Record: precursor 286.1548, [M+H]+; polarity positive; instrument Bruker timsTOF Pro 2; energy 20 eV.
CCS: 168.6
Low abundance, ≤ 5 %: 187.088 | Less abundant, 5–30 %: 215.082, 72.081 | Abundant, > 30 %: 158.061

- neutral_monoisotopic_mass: 285.1477
- Formula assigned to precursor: C16H20N3O2+
- Key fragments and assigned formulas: 215.082 C12H11N2O2+, 158.061 C10H8NO+, 72.081 C4H10N+
- Suggest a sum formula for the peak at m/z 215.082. C12H11N2O2+
- Which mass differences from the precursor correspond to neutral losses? C4H9N (pyrrolidine) to 215.082
- Formula: C16H19N3O2
- Rings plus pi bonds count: 9
- Functional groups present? amide; benzene ring; indole; pyrrolidine
- Which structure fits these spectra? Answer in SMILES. Cn1ccc2c(C(=O)NCC(=O)N3CCCC3)cccc21
